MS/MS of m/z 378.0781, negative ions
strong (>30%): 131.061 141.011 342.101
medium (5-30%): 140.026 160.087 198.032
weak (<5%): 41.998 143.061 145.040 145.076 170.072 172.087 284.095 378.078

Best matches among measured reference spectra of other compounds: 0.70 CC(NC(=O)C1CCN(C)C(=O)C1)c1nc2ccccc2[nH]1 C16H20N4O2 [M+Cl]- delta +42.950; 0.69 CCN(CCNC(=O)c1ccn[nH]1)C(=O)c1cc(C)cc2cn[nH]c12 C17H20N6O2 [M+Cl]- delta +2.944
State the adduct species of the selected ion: [M+Cl]-
Neutral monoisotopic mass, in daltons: 343.1088
Molecular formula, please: C18H18ClN3O2
Label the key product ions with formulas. 342.101 C18H17ClN3O2-; 284.095 C16H15ClN3-; 198.032 C9H9ClNO2-; 160.087 C9H10N3-; 141.011 C7H6ClO-; 140.026 C7H7ClN-; 131.061 C8H7N2-
Loss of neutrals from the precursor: ClH (hydrogen chloride) to 342.101
SMILES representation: Cc1cc(Cl)ccc1OCC(=O)NCCc1nc2ccccc2[nH]1
Structure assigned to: N-[2-(1H-benzimidazol-2-yl)ethyl]-2-(4-chloro-2-methylphenoxy)acetamide
Instrument: Orbitrap ID-X
Energy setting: NCE 15/20/60 merged
